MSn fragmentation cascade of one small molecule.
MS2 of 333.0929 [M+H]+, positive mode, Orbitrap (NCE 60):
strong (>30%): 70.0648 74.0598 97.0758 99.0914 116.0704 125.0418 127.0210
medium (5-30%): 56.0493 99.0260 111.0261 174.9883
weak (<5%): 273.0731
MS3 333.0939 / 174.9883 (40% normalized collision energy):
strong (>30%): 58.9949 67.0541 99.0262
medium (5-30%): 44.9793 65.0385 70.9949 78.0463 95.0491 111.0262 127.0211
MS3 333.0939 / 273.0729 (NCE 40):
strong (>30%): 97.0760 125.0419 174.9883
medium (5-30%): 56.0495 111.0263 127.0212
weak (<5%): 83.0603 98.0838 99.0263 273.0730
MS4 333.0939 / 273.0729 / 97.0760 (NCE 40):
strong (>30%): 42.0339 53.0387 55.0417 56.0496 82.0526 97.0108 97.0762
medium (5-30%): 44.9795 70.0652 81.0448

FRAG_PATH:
C13H21N2O4S2+, minus C7H14N2O2 gives C6H7O2S2+
C13H21N2O4S2+, minus C2H4O2 gives C11H17N2O2S2+, minus C6H8O2S2 gives C5H9N2+
1. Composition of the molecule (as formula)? C13H20N2O4S2
2. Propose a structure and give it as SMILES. Cc1cc(C)c(S(=O)(=O)N2CCN(CCC(=O)O)CC2)s1
